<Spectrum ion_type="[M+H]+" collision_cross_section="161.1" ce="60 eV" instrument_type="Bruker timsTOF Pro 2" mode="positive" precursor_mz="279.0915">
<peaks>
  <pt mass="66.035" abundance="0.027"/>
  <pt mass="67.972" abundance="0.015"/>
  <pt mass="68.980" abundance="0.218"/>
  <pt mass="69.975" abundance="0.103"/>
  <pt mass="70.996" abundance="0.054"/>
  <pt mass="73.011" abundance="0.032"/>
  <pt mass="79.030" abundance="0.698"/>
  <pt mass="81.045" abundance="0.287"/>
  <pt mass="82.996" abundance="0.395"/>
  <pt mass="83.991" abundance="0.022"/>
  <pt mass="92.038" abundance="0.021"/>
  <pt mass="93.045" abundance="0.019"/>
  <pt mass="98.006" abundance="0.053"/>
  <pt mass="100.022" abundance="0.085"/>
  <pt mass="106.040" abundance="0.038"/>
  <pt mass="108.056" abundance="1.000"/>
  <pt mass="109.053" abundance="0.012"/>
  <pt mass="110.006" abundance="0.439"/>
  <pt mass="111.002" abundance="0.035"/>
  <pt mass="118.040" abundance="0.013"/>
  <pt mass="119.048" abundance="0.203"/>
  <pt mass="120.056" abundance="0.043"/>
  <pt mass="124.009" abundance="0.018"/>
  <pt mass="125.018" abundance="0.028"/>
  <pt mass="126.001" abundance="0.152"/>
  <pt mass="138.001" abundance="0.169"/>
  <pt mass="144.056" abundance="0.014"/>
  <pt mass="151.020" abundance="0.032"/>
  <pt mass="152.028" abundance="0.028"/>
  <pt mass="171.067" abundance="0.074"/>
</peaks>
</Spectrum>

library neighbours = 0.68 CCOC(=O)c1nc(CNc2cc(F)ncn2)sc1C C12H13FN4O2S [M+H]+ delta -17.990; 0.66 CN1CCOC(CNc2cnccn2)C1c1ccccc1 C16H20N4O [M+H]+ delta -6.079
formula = C12H14N4O2S
precursor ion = C12H15N4O2S+
fragments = 110.006 C5H4NS+; 108.056 C5H6N3+; 79.030 C4H3N2+
smiles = CCOC(=O)c1nc(CNc2cnccn2)sc1C
